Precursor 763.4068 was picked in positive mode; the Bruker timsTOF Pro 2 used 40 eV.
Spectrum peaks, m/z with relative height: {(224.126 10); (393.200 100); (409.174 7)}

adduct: [2M+Na]+
neutral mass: 370.2104
formula: C18H30N2O6
precursor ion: C36H60N4NaO12+
groups: carboxylic acid, ester, methoxy, urea, piperidine
smiles: CCOC(=O)C1(COC)CCN(C(=O)NC2CCC(C(=O)O)CC2)CC1
